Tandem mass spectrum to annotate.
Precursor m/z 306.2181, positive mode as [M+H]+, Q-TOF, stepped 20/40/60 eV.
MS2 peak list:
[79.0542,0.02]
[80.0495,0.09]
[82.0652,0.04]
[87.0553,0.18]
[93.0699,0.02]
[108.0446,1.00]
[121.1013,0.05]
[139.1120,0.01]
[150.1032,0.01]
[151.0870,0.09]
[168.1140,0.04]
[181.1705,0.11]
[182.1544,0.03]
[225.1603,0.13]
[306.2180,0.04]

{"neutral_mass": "305.2103", "precursor_ion": "C17H28N3O2+", "formula": "C17H27N3O2", "rdbe": "6", "smiles": "c1(C(=O)NCCNC(=O)CCC2CCCCC2)cccn1C"}
